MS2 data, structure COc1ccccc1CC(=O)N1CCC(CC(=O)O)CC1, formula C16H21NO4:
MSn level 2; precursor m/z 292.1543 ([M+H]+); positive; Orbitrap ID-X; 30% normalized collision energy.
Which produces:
strong (>30%): 121.0646 144.1017
medium (5-30%): 82.0649 126.0911 292.1545
